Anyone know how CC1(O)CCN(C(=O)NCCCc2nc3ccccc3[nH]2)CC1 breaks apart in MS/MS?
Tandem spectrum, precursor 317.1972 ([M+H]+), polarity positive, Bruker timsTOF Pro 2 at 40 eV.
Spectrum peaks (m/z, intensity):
98.0973[6] <C6H12N+>
131.0611[3] <C8H7N2+>
159.0923[50] <C10H11N2+>
202.0982[100] <C11H12N3O+>
